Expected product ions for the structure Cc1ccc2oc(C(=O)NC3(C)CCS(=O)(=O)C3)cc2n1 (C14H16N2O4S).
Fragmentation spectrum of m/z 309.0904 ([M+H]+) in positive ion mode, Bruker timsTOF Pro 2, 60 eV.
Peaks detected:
strong (>30%): 134.0604 106.0656 148.0760 77.0393 104.0499 79.0549
medium (5-30%): 177.0664 120.0811
